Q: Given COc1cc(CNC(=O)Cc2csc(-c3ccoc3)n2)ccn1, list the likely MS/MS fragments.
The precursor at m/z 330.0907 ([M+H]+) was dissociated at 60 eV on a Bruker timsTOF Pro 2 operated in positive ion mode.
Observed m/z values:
70.9947 ... 999
77.0378 ... 46 = C6H5+
79.0559 ... 53
92.0494 ... 147 = C6H6N+
94.0286 ... 405 = C5H4NO+
94.0646 ... 168 = C6H8N+
95.0605 ... 68 = C5H7N2+
107.0613 ... 188 = C6H7N2+
110.0605 ... 508 = C6H8NO+
111.9825 ... 54
121.0521 ... 77 = C7H7NO+
122.0595 ... 77 = C7H8NO+
123.0569 ... 224 = C6H7N2O+
147.0571 ... 45
164.0159 ... 407 = C8H6NOS+
203.0292 ... 59
